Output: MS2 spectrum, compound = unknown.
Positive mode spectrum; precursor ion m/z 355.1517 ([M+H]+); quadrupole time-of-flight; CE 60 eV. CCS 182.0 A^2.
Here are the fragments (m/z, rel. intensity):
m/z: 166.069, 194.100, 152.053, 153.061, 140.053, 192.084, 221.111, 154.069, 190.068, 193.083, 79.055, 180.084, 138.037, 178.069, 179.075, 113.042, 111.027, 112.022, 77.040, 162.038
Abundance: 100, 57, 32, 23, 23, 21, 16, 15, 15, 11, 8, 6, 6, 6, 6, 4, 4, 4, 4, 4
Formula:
C17H26N2O2S2
Putative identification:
2-(1-cyclobutylmethanesulfonylpiperidin-3-yl)-4,5,6,7-tetrahydro-1,3-benzothiazole
Proposed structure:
s1c(C2CCCN(S(=O)(=O)CC3CCC3)C2)nc2c1CCCC2
